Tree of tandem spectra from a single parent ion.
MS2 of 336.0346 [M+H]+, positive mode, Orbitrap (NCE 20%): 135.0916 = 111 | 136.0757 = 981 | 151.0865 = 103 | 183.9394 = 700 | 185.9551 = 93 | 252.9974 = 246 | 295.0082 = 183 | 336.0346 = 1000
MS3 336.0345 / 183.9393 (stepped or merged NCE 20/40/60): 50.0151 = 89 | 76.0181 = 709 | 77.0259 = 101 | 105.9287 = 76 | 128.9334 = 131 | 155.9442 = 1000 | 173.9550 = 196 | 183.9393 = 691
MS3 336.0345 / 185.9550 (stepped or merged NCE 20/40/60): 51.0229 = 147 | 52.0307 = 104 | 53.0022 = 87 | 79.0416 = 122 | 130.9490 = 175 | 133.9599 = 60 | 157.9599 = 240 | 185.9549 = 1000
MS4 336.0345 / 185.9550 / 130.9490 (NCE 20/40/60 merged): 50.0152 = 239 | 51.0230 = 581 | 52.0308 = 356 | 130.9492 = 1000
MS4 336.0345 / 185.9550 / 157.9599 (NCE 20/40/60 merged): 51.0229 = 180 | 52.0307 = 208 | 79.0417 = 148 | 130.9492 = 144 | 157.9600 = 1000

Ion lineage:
C14H15BrN3O2+, minus C8H12N2O gives C6H3BrNO+
C14H15BrN3O2+, minus C8H10N2O gives C6H5BrNO+, minus C2HNO gives C4H4Br+
C14H15BrN3O2+, minus C8H10N2O gives C6H5BrNO+, minus CO gives C5H5BrN+
formula	C14H14BrN3O2
smiles	Cc1cc(C2CCCN2C(=O)c2cncc(Br)c2)on1
name	3-bromo-5-[2-(3-methyl-1,2-oxazol-5-yl)pyrrolidine-1-carbonyl]pyridine
